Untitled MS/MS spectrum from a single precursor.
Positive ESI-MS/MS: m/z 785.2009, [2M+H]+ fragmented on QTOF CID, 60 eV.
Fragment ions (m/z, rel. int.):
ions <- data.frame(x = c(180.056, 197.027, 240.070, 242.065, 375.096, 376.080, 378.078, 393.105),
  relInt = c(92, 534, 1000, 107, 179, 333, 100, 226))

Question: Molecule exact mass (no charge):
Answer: 392.0961
Question: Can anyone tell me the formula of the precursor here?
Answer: C38H43Cl2N4O6S2+
Question: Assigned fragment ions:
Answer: 240.070 C11H14NO3S+; 197.027 C9H9O3S+
Question: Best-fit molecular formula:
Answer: C19H21ClN2O3S
Question: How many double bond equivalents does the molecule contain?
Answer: 10
Question: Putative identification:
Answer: 2-(3-chlorophenyl)-1-(5-methanesulfonyl-2-methylbenzoyl)piperazine
Question: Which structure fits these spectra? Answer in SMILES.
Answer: Cc1ccc(S(C)(=O)=O)cc1C(=O)N1CCNCC1c1cccc(Cl)c1
